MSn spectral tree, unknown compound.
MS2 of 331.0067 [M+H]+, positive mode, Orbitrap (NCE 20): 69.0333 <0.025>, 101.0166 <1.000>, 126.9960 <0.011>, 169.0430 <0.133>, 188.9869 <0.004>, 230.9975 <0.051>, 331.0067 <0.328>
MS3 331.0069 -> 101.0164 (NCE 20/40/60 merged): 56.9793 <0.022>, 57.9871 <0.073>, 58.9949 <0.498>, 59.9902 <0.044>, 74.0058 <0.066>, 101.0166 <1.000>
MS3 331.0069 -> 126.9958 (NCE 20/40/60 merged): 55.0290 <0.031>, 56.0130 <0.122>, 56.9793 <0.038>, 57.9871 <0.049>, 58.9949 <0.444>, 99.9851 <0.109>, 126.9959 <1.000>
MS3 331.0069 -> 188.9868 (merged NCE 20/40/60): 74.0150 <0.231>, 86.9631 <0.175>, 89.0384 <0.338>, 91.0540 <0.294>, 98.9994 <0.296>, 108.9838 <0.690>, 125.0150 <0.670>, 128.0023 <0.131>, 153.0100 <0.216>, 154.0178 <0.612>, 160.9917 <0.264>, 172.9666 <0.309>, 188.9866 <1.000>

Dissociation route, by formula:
C13H13Cl2N2O2S+ -(C10H8Cl2O2)-> C3H5N2S+
C13H13Cl2N2O2S+ -(C9H10Cl2O)-> C4H3N2OS+
C13H13Cl2N2O2S+ -(C5H6N2OS)-> C8H7Cl2O+
formula: C13H12Cl2N2O2S
smiles: O=C(CCCOc1ccc(Cl)cc1Cl)Nc1nccs1
